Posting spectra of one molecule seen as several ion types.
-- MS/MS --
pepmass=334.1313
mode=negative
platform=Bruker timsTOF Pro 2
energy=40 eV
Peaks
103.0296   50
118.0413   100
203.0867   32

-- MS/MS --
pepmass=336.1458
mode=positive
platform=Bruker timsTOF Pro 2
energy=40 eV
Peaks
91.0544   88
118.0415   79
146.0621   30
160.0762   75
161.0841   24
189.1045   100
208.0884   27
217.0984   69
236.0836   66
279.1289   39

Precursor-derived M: 335.1386 from 334.1313 as [M-H]-, 335.1385 from 336.1458 as [M+H]+.
Question: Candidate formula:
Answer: C18H17N5O2
Question: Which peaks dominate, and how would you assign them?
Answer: from the [M-H]- precursor, 118.0413 C6H4N3-; 103.0296 C6H3N2-
Question: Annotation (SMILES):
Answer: c1cc(CNc2cc(C#N)ccn2)ccc1C(=O)N1CCNC(=O)C1
